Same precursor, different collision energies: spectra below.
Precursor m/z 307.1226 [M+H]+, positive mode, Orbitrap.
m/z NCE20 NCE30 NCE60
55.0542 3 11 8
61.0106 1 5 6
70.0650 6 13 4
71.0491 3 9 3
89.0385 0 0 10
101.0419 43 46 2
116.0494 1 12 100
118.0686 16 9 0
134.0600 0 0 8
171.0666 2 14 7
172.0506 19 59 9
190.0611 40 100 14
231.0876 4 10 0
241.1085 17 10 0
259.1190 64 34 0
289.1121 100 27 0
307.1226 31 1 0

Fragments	289.1121 C14H17N4OS+; 259.1190 C13H15N4O2+; 241.1085 C13H13N4O+; 231.0876 C11H11N4O2+; 172.0506 C9H6N3O+; 171.0666 C9H7N4+; 118.0686 C5H12NS+; 101.0419 C5H9S+
Formula	C14H18N4O2S
Smiles	CSCCC(CO)NC(=O)c1cc(-c2ccccn2)n[nH]1
